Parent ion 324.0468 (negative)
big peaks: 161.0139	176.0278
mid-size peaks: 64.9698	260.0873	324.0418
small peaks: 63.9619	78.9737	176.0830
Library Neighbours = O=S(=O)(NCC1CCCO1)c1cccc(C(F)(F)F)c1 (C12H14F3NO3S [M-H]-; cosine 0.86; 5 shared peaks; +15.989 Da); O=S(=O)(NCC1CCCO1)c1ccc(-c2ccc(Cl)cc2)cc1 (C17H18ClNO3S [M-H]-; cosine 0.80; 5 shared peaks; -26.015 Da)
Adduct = [M-H]-
Candidate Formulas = C12H10F2N5O2P (+0.2 ppm), C9H15ClF3NO6 (+0.2 ppm), C15H16ClNO3S (+0.4 ppm), C11H6F3N7O2 (+1.8 ppm), C11H12ClN7OS (+8.7 ppm); 83 CHNOPSFCl formulas within 10 ppm
Formula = C15H16ClNO3S
Rdbe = 8
Name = 4-chloro-N-[(oxolan-2-yl)methyl]naphthalene-1-sulfonamide
Smiles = O=S(=O)(NCC1CCCO1)c1ccc(Cl)c2ccccc12
Instrument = Bruker timsTOF Pro 2
Collision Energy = 40 eV
Ccs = 171.8
